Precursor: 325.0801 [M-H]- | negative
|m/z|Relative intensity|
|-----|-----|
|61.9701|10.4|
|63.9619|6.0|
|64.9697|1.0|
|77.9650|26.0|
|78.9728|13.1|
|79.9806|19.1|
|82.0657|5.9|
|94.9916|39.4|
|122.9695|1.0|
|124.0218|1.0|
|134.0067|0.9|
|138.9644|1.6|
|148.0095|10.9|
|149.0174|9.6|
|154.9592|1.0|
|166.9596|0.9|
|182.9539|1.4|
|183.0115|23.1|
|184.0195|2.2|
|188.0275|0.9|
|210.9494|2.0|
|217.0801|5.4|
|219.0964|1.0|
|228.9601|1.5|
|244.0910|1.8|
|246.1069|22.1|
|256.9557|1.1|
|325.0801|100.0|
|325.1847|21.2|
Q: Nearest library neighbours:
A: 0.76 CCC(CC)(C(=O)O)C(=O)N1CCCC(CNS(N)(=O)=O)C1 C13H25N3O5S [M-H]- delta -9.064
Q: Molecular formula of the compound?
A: C13H18N4O2S2
Q: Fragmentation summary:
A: 246.1069 C13H16N3S-; 94.9916 H3N2O2S-; 79.9806 H2NO2S-; 78.9728 HNO2S-; 77.9650 NO2S-
Q: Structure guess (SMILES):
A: NS(=O)(=O)NCC1CCCN(c2nc3ccccc3s2)C1
Q: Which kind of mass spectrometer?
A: Orbitrap ID-X
Q: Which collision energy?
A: merged NCE 20/45/60
